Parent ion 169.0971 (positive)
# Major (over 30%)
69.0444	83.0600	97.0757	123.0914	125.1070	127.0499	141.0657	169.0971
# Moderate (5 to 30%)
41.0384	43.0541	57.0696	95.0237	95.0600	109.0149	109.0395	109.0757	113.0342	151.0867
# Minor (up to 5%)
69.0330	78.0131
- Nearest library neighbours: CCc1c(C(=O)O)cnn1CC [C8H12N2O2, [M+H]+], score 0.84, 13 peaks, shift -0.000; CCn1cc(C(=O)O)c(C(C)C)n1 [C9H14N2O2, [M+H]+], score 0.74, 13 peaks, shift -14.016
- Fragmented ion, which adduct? [M+H]+
- Top-ranked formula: C8H12N2O2
- Product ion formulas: 141.0657 C6H9N2O2+, 127.0499 C5H7N2O2+, 125.1070 C7H13N2+, 123.0914 C7H11N2+, 109.0757 C6H9N2+, 109.0395 C5H5N2O+, 97.0757 C5H9N2+, 83.0600 C4H7N2+
- Proposed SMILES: CCn1nc(C)c(C(=O)O)c1C
- Can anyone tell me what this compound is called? 1-Ethyl-3,5-dimethyl-1H-pyrazole-4-carboxylic acid
- Instrument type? Orbitrap ID-X
- Which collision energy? 30% (normalized)
